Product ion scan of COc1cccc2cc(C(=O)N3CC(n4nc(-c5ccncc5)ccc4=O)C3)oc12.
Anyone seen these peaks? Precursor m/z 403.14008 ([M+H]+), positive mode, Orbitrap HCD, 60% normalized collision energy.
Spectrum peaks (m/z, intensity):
m/z | Rel. Int. | Annotation
----- | ----- | -----
147.05486 | 100 | 
175.03860 | 98 | C10H7O3+
200.08144 | 40 | C11H10N3O+
145.07555 | 34 | 
174.06592 | 25 | C9H8N3O+
212.08159 | 23 | C12H10N3O+
119.04868 | 17 | C8H7O+
173.07062 | 10 | 
